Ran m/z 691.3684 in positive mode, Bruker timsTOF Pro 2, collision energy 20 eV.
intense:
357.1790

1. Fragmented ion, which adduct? [2M+Na]+
2. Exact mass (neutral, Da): 334.1893
3. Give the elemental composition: C18H26N2O4
4. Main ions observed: 357.1790 C18H26N2NaO4+
